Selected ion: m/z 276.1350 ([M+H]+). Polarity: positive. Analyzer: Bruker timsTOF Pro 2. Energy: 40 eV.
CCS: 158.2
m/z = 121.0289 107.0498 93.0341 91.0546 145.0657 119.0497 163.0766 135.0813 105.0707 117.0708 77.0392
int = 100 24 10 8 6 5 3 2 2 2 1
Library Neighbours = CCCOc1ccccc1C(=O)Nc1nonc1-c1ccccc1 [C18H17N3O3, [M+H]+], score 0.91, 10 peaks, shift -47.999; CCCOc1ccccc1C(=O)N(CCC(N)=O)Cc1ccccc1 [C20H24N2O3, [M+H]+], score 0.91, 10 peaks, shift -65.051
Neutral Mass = 275.1270
Formula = C14H17N3O3
Groups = amide, benzene ring
Smiles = CCCOc1ccccc1C(=O)Nc1nonc1CC
